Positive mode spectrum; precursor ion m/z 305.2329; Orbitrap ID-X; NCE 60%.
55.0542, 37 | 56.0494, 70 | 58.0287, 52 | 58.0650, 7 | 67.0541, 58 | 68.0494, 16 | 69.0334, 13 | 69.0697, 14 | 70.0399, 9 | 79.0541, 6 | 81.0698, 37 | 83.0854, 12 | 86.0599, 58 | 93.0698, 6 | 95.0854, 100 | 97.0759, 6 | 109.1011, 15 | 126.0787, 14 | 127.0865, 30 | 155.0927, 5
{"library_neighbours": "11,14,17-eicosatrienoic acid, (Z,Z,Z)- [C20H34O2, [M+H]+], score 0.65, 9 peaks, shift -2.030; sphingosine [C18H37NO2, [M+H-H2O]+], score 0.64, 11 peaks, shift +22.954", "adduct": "[M+H]+", "formula": "C17H28N4O", "fragments": "95.0854 C7H11+; 86.0599 C4H8NO+; 67.0541 C5H7+; 58.0287 C2H4NO+; 56.0494 C3H6N+", "smiles": "c1cn(C2COCC2NC2CCC3(CCCCC3)CC2)nn1"}
